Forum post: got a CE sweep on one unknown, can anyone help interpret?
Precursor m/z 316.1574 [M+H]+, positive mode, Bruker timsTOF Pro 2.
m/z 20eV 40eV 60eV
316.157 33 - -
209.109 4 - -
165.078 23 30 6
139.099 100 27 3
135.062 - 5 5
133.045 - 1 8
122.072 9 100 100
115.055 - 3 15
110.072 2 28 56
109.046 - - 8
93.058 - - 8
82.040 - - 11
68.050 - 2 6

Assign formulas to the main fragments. 165.078 C7H9N4O+, 82.040 C3H4N3+. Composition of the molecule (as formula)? C16H18FN5O. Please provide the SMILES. O=C(NCc1nnc2n1CCC2)NC1(c2ccccc2F)CC1.
